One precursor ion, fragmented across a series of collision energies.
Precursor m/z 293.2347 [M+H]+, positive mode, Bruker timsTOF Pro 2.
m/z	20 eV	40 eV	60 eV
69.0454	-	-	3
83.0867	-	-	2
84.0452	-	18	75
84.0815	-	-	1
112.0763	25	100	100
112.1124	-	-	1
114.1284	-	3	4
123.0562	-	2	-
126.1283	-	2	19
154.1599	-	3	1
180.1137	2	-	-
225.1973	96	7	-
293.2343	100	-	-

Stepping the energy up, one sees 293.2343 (C16H29N4O+) lose its lead to 112.0763 (C6H10NO+).
{"fragments": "225.1973 C13H25N2O+, 126.1283 C8H16N+, 112.0763 C6H10NO+, 84.0452 C4H6NO+", "formula": "C16H28N4O", "smiles": "CC1CC(C)CN(CCCNC(=O)CCn2cccn2)C1", "name": "N-[3-(3,5-dimethylpiperidin-1-yl)propyl]-3-(1H-pyrazol-1-yl)propanamide"}
